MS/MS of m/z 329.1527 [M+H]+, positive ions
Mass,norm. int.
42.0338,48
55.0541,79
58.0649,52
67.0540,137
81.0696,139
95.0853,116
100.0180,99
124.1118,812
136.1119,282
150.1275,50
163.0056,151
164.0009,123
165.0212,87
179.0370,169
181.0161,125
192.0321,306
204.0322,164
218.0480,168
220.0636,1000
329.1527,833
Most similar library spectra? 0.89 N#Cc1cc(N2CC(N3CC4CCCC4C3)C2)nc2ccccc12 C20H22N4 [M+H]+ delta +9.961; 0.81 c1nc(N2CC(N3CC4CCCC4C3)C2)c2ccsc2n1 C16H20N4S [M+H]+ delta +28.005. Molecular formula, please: C18H21ClN4. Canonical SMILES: Clc1ccc2nc(N3CC(N4CC5CCCC5C4)C3)cnc2c1. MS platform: Orbitrap ID-X, MSn scans merged into one pseudo-MS2. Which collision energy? stepped or merged NCE 20/30/40/60.
